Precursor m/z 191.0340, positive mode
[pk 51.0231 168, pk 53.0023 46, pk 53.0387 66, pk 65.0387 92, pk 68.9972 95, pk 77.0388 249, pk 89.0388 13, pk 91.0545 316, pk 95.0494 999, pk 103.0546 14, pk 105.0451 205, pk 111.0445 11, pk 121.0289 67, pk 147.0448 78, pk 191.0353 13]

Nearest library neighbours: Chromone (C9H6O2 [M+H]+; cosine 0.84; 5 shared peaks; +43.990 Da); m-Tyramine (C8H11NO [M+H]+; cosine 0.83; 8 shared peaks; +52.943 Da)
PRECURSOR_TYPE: [M+H]+
Top-ranked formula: C10H6O4
Which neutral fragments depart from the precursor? CO2 (carbon dioxide) to 147.0448
State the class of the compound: 1-benzopyrans
What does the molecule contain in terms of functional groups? carboxylic acid, benzene ring
Molecule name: chromocarb
Structure, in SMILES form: O=C(O)c1cc(=O)c2ccccc2o1
MS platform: Orbitrap ID-X
CE: NCE 60%
